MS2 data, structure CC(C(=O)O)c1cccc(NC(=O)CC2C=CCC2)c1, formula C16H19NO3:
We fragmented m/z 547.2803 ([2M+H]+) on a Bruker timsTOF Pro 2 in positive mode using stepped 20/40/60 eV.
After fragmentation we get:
strong (>30%): 274.144 [C16H20NO3+] 228.139 [C15H18NO+]
medium (5-30%): 186.128 [C13H16N+] 169.102
weak (<5%): 148.078
